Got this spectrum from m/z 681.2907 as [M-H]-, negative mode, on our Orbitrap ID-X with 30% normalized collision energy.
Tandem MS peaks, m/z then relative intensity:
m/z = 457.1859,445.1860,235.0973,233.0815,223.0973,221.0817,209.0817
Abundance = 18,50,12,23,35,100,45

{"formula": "C37H46O12", "class": "Diarylheptanoids / Linear diarylheptanoids", "name": "Agrimol B", "smiles": "CCCC(=O)c1c(O)c(Cc2c(O)c(Cc3c(O)c(C)c(OC)c(C(=O)CCC)c3O)c(O)c(C(=O)C(C)CC)c2O)c(O)c(C)c1OC"}
